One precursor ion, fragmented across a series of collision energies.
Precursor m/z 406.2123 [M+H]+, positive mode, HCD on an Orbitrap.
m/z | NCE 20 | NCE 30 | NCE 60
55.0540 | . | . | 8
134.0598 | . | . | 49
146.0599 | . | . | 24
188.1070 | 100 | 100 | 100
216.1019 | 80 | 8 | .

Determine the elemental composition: C24H27N3O3. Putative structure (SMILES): c1cccc2c1C(=O)N(C(C(=O)NCCc1c[nH]c3ccc(OC)cc13)C(C)C)C2. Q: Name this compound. EiM08-27874.
